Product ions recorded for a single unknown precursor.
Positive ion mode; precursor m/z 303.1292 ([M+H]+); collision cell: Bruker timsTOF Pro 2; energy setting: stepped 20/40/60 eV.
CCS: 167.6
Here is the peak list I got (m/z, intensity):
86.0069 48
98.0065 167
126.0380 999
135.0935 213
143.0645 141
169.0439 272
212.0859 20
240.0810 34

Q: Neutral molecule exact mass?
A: 302.1213
Q: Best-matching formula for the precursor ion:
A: C12H20FN4O2S+
Q: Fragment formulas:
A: 240.0810 C10H14N3O2S+; 135.0935 C5H12FN2O+
Q: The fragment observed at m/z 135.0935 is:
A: C5H12FN2O+
Q: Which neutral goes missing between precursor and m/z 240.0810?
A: C2H6FN
Q: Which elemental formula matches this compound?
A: C12H19FN4O2S
Q: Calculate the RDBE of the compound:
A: 5
Q: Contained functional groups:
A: amide, urea, thiazole
Q: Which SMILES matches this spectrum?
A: CCC(NC(=O)NC(C)C(=O)NCCF)c1nccs1
